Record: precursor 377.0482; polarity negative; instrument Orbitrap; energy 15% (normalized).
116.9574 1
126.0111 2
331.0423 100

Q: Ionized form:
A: [M+HCOO]-
Q: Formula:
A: C15H13ClN4OS
Q: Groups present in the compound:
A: amide, pyridine, thiophene, pyrazole, aryl chloride
Q: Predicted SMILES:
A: Cn1nc(-c2ccncc2)cc1CNC(=O)c1ccc(Cl)s1
